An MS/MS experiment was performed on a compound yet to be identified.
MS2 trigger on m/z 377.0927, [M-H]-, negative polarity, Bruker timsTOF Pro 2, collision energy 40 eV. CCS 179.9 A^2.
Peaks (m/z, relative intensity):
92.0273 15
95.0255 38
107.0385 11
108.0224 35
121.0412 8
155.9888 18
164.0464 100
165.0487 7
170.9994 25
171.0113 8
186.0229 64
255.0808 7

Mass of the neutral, [M-H]- basis: 377.0927 + 1.0073 = 378.1000 Da
Within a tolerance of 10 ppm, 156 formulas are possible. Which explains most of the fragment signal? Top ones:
C16H18N4O5S +0.5 ppm, 100%
C14H20F2N4O2S2 +1.1 ppm, 100%
C18H15N6O2P +1.5 ppm, 100%
C16H18N4O5S and C18H15N6O2P tie on the fragments. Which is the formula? C16H18N4O5S (+0.5 ppm, RDBE 10).
Which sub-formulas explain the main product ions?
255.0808 C11H15N2O3S-, loss of C5H2N2O2
186.0229 C7H8NO3S-, loss of C9H9N3O2
171.0113 C7H7O3S-, loss of C9H10N4O2
164.0464 C7H6N3O2-, loss of C9H11NO3S
95.0255 C4H3N2O-, loss of C12H14N2O4S
Everything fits COc1ccc(S(=O)(=O)N2CCN(C(=O)c3ccc(=O)[nH]n3)CC2)cc1, a C16H18N4O5S molecule.
